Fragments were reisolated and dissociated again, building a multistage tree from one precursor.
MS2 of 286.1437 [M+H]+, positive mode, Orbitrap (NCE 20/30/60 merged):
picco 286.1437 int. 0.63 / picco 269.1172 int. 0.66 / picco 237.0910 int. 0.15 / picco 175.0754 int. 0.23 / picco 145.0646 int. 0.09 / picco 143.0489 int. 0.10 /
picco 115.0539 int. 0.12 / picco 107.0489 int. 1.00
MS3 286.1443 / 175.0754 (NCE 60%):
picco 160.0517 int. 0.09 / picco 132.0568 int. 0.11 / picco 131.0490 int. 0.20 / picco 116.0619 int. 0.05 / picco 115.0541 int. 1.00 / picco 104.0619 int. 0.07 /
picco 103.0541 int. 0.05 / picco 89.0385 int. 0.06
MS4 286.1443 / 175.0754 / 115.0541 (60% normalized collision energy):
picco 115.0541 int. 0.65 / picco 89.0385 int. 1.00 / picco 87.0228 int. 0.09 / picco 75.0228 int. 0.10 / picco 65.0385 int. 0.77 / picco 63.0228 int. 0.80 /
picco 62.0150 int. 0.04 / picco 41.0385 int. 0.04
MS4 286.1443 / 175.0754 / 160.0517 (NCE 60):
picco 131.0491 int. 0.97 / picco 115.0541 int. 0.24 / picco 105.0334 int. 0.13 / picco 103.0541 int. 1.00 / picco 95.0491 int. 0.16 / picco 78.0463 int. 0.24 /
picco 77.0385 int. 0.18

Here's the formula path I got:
C17H20NO3+, minus C6H9NO gives C11H11O2+, minus C2H4O2 gives C9H7+
C17H20NO3+, minus C6H9NO gives C11H11O2+, minus CH3 gives C10H8O2+
1. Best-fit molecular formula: C17H19NO3
2. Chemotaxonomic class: Isoquinolines and derivatives
3. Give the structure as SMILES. COc1cc2c(cc1O)C(Cc1ccc(O)cc1)NCC2
4. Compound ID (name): Coclaurine
5. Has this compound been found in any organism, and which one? Annona muricata, Stephania excentrica, Ziziphus jujuba, among others
